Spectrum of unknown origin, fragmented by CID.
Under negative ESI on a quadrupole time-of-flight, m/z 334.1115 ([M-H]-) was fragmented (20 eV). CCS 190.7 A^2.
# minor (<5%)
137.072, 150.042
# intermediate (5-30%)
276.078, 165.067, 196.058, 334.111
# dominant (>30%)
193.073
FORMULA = C15H15F2N5O2
GROUPS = amide, lactam, benzene ring, aryl fluoride
SMILES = Cc1c(NC(=O)C2CC(=O)N(c3cc(F)cc(F)c3)C2)nnn1C
